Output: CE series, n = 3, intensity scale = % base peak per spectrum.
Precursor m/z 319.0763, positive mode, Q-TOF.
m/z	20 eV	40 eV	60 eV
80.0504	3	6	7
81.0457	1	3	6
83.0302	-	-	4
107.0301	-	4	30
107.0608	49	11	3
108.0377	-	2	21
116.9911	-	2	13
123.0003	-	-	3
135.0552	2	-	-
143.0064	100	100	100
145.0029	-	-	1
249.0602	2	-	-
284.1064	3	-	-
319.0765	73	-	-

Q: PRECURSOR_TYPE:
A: [M+H]+
Q: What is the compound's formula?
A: C15H12ClFN4O
Q: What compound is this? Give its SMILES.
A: c1cnn(C2(c3nc(Cc4ccc(F)c(Cl)c4)no3)CC2)c1
